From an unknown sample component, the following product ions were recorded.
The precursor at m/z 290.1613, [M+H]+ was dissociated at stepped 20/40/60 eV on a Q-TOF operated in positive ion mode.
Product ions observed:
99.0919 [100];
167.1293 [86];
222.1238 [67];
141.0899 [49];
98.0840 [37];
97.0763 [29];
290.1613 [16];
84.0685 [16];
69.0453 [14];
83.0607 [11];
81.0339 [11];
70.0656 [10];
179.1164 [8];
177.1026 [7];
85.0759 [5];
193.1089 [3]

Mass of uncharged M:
289.1539
What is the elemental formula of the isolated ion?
C14H20N5O2+
Base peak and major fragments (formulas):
222.1238 C11H16N3O2+, 167.1293 C8H15N4+, 99.0919 C5H11N2+
Note: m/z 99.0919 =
C5H11N2+
Composition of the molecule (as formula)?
C14H19N5O2
List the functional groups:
tertiary amine; urea; piperazine; furan; imidazole
Putative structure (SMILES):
CN1CCN(C(=O)NCc2ccoc2)CC1c1ncc[nH]1
